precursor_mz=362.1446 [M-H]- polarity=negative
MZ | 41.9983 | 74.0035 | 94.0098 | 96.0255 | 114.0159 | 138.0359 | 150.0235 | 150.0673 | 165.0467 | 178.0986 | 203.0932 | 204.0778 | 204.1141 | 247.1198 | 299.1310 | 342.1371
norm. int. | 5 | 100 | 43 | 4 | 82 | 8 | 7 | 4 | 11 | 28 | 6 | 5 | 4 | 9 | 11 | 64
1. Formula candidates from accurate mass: C14H20F3N5O3 (+0.1 ppm), C17H19F2N5O2 (+3.3 ppm), C13H24F3NO7 (+3.8 ppm); 36 CHNOPSFCl formulas within 5 ppm
2. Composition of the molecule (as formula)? C17H19F2N5O2
3. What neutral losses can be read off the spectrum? FH (hydrogen fluoride) to 342.1371
4. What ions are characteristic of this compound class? 41.9983 = cyanate
5. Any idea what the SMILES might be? CCn1nc2c(cc1=O)CN(C(=O)NC(C)c1c(F)cncc1F)CC2
6. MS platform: Orbitrap ID-X, MSn scans merged into one pseudo-MS2
7. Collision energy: stepped or merged NCE 15/20/40/60
